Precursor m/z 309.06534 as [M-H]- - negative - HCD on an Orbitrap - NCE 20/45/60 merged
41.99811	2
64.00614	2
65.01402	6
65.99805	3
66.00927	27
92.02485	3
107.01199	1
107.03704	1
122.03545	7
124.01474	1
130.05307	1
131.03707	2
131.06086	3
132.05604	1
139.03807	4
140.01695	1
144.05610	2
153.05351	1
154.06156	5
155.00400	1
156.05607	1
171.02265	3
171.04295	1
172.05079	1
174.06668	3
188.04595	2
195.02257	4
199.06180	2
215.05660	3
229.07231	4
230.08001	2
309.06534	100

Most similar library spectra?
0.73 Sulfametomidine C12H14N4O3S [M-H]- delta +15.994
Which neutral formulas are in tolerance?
C8H18F3N2O3PS (-0.5 ppm), C13H15N2O5P (+2.4 ppm), C12H14N4O4S (-3.1 ppm); 35 CHNOPSFCl formulas within 5 ppm
What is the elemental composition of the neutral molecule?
C12H14N4O4S
What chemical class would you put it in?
Benzenoids > Benzene and substituted derivatives > Benzenesulfonamides
Structural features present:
methoxy, aniline nitrogen, sulfonamide, benzene ring, pyrimidine
Predicted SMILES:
c1(N)ccc(S(=O)(=O)Nc2cc(OC)nc(OC)n2)cc1
Which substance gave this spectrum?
sulfadimethoxine
